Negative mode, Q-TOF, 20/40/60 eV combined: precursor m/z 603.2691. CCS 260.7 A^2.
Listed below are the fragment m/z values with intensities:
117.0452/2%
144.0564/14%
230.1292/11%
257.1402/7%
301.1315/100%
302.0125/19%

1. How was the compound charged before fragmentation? [2M-H]-
2. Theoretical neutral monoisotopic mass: 302.1379
3. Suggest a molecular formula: C15H18N4O3
4. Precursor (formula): C30H35N8O6-
5. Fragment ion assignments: 301.1315 C15H17N4O3-, 257.1402 C14H17N4O-, 144.0564 C8H6N3-
6. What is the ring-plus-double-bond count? 9
7. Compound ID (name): (2S,3S)-3-methyl-2-{[1-(pyridin-3-yl)-1H-pyrazol-4-yl]formamido}pentanoic acid
8. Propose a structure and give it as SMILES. CCC(C)C(NC(=O)c1cnn(-c2cccnc2)c1)C(=O)O
